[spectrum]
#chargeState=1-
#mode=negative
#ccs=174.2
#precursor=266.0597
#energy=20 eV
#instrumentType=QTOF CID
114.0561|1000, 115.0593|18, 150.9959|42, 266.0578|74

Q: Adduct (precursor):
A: [M-H]-
Q: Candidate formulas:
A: C6H13F4N3O2S (+1.9 ppm), C13H14ClNO3 (+2.8 ppm), C9H12F3N3OS (+6.2 ppm); 29 CHNOPSFCl formulas within 10 ppm
Q: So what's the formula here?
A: C13H14ClNO3
Q: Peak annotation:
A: 150.9959 C8H4ClO-, 114.0561 C5H8NO2-
Q: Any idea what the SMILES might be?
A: O=C(O)C1CCN(C(=O)Cc2cccc(Cl)c2)C1
